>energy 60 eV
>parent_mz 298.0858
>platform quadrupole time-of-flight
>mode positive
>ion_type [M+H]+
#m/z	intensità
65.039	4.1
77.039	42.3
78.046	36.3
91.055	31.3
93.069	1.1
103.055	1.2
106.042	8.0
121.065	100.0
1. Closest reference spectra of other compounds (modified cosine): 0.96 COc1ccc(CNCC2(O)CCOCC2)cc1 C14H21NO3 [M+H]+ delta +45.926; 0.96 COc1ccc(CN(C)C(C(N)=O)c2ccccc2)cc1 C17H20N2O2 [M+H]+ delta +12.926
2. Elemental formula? C12H15N3O4S
3. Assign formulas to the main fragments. 121.065 C8H9O+, 78.046 C6H6+, 77.039 C6H5+
4. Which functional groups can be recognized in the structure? methoxy; sulfonamide; benzene ring
5. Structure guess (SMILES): c1cc(CNS(=O)(=O)c2c(N)noc2C)ccc1OC
